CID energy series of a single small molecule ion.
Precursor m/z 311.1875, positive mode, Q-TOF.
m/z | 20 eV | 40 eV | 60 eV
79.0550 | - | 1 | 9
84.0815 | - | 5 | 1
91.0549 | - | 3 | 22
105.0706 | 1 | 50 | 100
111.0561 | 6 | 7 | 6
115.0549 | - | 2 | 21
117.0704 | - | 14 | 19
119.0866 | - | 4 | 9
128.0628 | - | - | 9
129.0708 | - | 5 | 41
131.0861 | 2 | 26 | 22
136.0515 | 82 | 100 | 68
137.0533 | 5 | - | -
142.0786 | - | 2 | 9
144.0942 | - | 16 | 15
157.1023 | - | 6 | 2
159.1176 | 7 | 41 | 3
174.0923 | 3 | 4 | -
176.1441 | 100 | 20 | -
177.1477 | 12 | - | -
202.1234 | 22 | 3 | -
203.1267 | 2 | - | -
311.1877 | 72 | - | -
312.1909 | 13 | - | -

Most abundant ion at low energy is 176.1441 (C12H18N+); at high energy it is 105.0706 (C8H9+).
{"adduct": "[M+H]+", "fragments": "202.1234 C13H16NO+; 176.1441 C12H18N+; 159.1176 C12H15+; 144.0942 C11H12+; 136.0515 C6H6N3O+; 131.0861 C10H11+; 129.0708 C10H9+; 117.0704 C9H9+", "formula": "C18H22N4O", "smiles": "Cc1ccccc1C1CCN(C(=O)Nc2ccnnc2C)CC1", "name": "4-(2-methylphenyl)-N-(3-methylpyridazin-4-yl)piperidine-1-carboxamide"}
